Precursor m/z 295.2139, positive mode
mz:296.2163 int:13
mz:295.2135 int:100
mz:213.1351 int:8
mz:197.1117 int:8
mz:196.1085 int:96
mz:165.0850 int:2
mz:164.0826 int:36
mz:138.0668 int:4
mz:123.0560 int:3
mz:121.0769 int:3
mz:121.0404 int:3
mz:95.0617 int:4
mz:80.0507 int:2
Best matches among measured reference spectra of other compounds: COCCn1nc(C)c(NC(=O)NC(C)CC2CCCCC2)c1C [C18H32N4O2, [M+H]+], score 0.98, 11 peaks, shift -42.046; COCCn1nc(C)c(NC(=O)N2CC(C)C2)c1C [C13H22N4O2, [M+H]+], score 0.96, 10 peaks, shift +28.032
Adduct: [M+H]+
Possible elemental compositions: C13H31N2O3P (-2.1 ppm), C15H26N4O2 (+3.6 ppm), C14H30O6 (+8.1 ppm); 10 CHNOPSFCl formulas within 10 ppm
Identify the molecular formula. C15H26N4O2
What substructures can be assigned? methoxy; urea; pyrazole
Translate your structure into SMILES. c1(C)c(NC(=O)NC2CCCCC2)c(C)nn1CCOC
Instrument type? Bruker timsTOF Pro 2
CE: stepped 20/40/60 eV
